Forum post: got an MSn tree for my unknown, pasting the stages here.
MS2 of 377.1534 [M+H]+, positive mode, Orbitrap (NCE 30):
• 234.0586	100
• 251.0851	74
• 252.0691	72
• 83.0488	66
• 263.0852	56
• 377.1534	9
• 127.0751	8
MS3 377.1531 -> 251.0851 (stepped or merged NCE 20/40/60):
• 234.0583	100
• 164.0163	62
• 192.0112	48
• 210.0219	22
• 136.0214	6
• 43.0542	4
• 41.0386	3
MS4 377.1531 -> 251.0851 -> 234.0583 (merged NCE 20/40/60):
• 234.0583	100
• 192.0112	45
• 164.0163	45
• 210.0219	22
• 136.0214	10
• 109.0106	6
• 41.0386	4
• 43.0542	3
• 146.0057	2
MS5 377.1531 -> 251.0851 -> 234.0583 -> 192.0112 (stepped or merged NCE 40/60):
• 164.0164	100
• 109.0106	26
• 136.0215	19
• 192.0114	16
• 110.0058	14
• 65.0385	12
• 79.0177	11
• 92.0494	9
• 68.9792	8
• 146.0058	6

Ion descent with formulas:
C19H25N2O4S+ -(C7H10O2)-> C12H15N2O2S+ -(H3N)-> C12H12NO2S+ -(C3H6)-> C9H6NO2S+
- Molecular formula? C19H24N2O4S
- Which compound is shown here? 3-{1,4-DIOXA-8-AZASPIRO[4.5]DECANE-8-CARBONYL}-2-METHYL-5-PROPYL-4H,5H-THIENO[3,2-C]PYRIDIN-4-ONE
- Inferred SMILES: CCCn1ccc2sc(C)c(C(=O)N3CCC4(CC3)OCCO4)c2c1=O
